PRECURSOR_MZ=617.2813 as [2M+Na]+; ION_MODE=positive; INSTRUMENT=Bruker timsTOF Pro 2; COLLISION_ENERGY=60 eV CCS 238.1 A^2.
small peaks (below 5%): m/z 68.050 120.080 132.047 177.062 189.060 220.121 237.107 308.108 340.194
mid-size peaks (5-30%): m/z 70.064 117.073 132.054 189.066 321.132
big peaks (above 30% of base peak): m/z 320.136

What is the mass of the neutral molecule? 297.1477. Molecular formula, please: C17H19N3O2. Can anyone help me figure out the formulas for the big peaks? 320.136 C17H19N3NaO2+; 189.066 C10H9N2O2+; 132.054 C7H6N3+; 120.080 C8H10N+; 70.064 C4H8N+. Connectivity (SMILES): Cc1nc(C2CCCN2C(=O)C2CCc3ccccc32)no1.
